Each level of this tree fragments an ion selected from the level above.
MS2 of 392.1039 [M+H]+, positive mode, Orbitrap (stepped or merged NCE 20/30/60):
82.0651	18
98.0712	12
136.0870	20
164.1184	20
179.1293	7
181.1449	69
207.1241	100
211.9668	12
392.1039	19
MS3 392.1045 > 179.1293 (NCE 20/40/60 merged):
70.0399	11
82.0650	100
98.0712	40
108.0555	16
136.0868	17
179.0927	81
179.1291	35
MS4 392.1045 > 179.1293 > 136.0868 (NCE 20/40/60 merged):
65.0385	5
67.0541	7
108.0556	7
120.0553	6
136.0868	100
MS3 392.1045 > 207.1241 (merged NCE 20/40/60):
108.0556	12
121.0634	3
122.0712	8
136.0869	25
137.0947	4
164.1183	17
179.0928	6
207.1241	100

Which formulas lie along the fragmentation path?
C18H20Cl2N5O+ -(C9H5Cl2NO)-> C9H15N4+ -(C2H5N)-> C7H10N3+
C18H20Cl2N5O+ -(C8H5Cl2N)-> C10H15N4O+
formula: C18H19Cl2N5O
smiles: CCn1cnnc1C1CCN(C(=O)c2cc3c(Cl)c(Cl)ccc3[nH]2)CC1
